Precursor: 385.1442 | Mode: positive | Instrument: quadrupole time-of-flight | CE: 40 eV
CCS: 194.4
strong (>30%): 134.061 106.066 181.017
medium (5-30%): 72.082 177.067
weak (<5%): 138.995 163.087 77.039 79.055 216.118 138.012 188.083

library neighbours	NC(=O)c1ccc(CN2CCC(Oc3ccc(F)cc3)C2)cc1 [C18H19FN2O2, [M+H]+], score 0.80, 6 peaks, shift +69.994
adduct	[M+H]+
formula	C20H21ClN4O2
rdbe	12
smiles	Cc1ccncc1CC(=O)N(Cc1nnc(-c2ccccc2Cl)o1)C(C)C
name	N-{[5-(2-chlorophenyl)-1,3,4-oxadiazol-2-yl]methyl}-2-(4-methylpyridin-3-yl)-N-(propan-2-yl)acetamide
